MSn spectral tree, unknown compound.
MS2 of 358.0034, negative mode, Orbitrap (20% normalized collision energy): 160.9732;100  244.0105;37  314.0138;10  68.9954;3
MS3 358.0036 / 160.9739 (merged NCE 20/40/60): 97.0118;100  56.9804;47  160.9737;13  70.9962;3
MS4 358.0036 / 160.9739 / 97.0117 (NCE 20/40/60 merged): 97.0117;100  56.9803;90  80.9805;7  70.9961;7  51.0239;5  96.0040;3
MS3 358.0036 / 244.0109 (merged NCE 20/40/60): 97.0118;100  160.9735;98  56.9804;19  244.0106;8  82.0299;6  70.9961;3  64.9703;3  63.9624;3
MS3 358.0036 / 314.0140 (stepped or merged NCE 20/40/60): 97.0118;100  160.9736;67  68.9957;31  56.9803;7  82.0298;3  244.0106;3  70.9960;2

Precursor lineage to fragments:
C11H11F3NO5S2-, minus C6H6F3NO3 gives C5H5O2S2-, minus O2S gives C5H5S-
C11H11F3NO5S2-, minus C2HF3O2 gives C9H10NO3S2-
C11H11F3NO5S2-, minus CO2 gives C10H11F3NO3S2-
Determine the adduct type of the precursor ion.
[M-H]-
Formula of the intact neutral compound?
C11H12F3NO5S2
Annotated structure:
Cc1csc(C(=O)O)c1S(=O)(=O)N1CCC(O)(C(F)(F)F)C1
